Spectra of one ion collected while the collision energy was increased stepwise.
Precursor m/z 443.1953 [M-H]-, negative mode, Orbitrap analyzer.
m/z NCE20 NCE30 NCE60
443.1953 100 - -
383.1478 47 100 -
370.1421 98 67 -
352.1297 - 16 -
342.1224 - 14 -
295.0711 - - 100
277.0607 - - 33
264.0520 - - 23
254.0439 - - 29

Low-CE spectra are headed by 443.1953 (C22H27N4O6-); high-CE spectra are headed by 295.0711 (C16H11N2O4-).
fragments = 370.1421 C19H20N3O5-; 352.1297 C19H18N3O4-; 342.1224 C18H18N2O5-; 295.0711 C16H11N2O4-; 277.0607 C16H9N2O3-
formula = C22H28N4O6
smiles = O=C1c2c(O)ccc(O)c2C(=O)c2c(NCCNCCO)ccc(NCCNCCO)c21
name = mitoxantrone
